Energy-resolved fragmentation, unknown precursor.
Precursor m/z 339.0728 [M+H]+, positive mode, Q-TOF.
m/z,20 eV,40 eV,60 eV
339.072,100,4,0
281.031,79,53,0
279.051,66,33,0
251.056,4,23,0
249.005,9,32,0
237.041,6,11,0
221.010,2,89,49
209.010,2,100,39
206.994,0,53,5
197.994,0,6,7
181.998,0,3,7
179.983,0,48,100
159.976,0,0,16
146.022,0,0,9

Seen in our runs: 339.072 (C13H15ClF3N2O3+) tops the low-energy scan, 179.983 (C6H2ClF3N+) tops the high-energy scan.
formula	C13H14ClF3N2O3
smiles	COC(=O)C1CN(c2ncc(C(F)(F)F)cc2Cl)CC(C)O1
